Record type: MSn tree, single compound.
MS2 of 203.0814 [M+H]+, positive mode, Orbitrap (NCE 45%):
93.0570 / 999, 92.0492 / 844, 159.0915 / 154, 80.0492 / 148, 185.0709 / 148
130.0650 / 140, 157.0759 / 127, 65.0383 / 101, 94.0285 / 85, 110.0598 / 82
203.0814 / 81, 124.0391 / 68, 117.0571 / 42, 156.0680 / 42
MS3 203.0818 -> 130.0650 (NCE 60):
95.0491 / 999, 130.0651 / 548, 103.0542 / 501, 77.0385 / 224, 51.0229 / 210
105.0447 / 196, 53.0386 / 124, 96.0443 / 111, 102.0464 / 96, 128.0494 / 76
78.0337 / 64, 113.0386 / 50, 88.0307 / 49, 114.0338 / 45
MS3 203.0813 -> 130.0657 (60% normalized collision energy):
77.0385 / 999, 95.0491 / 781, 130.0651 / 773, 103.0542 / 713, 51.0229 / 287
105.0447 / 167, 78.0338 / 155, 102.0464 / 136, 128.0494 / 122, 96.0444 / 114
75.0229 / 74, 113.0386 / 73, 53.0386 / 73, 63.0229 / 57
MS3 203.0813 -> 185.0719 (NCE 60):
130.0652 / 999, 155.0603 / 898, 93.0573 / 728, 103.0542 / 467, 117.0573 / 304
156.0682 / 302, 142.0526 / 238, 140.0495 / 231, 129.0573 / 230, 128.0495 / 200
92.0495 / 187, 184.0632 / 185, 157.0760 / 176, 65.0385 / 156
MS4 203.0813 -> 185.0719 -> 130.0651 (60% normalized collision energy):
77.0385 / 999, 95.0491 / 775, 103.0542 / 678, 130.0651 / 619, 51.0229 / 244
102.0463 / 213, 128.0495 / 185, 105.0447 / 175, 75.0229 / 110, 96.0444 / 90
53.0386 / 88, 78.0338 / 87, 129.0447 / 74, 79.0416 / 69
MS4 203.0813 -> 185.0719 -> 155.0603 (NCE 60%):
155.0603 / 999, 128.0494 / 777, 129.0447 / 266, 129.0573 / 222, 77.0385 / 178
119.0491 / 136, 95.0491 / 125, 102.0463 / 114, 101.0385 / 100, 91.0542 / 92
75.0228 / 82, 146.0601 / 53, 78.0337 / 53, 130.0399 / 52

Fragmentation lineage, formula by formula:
C11H11N2O2+ -(H2O)-> C11H9N2O+ -(C2HNO)-> C9H8N+
C11H11N2O2+ -(H2O)-> C11H9N2O+ -(CH2O)-> C10H7N2+
Formula	C11H10N2O2
Smiles	c1ccc(C(=O)O)n1Cc1cccnc1
Name	1-(pyridin-3-ylmethyl)-1H-pyrrole-2-carboxylic acid
